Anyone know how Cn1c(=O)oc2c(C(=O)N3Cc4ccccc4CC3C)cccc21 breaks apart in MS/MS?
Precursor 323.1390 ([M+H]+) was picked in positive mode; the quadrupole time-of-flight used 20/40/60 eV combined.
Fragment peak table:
- Intense, above 30% of base peak: 120.045 [C7H6NO+], 176.035 [C9H6NO3+], 323.140 [C19H19N2O3+]
- Moderate, 5-30%: 91.055 [C7H7+], 116.063 [C9H8+], 131.086 [C10H11+], 148.040 [C8H6NO2+]
- Faint, below 5%: 65.039, 93.034, 115.055 [C9H7+], 129.070 [C10H9+]
Collision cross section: 176.2
